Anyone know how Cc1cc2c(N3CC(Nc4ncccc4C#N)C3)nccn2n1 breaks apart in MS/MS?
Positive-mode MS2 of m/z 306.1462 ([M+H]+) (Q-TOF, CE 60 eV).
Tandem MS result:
peak 76.019 21 "C5H2N+"
peak 78.034 25 "C5H4N+"
peak 80.050 20 "C5H6N+"
peak 93.045 19 "C5H5N2+"
peak 103.029 100 "C6H3N2+"
peak 105.045 26 "C6H5N2+"
peak 119.061 31 "C7H7N2+"
peak 120.056 90 "C6H6N3+"
peak 132.057 33 "C7H6N3+"
peak 144.056 25 "C8H6N3+"
peak 146.072 22 "C8H8N3+"
peak 158.072 26 "C9H8N3+"
Ion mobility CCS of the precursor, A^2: 177.5
